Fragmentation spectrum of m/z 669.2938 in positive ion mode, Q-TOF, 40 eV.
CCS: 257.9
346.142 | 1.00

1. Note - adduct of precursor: [2M+Na]+
2. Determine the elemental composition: C20H21NO3
3. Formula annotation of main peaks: 346.142 C20H21NNaO3+
